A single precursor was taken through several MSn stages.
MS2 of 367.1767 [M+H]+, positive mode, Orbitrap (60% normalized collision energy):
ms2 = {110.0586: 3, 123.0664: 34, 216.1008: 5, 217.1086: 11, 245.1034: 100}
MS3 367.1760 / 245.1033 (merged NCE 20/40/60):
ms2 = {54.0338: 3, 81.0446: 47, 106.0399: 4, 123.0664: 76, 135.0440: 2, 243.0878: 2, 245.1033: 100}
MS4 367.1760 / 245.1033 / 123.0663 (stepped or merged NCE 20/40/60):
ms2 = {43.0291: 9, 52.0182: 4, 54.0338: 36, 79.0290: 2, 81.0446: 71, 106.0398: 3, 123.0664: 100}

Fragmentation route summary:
C20H23N4O3+, minus C8H10O gives C12H13N4O2+, minus C7H6O2 gives C5H7N4+
1. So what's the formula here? C20H22N4O3
2. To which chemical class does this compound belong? Benzenoids > Phenol ethers > Anisoles
3. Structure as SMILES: COc1ccc(COc2ccc(Cc3cnc(N)nc3N)cc2OC)cc1
